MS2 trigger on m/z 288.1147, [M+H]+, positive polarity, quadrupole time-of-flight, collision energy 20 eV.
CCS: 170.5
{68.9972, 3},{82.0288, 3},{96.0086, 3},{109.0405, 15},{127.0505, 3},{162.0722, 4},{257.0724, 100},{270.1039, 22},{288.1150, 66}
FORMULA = C15H14FN3O2
SMILES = c1(C=Cc2cc(C)ccc2F)ncc(C(=O)NC)c(=O)[nH]1
NAME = 2-[2-(2-fluoro-5-methylphenyl)ethenyl]-N-methyl-6-oxo-1,6-dihydropyrimidine-5-carboxamide
